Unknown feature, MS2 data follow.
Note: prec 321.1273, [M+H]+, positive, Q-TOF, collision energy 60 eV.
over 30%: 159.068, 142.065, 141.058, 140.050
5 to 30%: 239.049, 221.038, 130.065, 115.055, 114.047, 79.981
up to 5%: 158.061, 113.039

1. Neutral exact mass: 320.1195
2. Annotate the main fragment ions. 239.049 C10H11N2O3S+; 221.038 C10H9N2O2S+; 159.068 C10H9NO+; 158.061 C10H8NO+; 142.065 C10H8N+; 140.050 C10H6N+; 130.065 C9H8N+; 79.981 H2NO2S+
3. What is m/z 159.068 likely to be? C10H9NO+
4. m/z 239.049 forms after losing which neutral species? C6H10
5. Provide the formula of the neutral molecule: C16H20N2O3S
6. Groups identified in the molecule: sulfonamide; benzene ring; pyridine
7. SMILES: CCC1(CNS(=O)(=O)c2ccc3[nH]c(=O)c(C)cc3c2)CC1
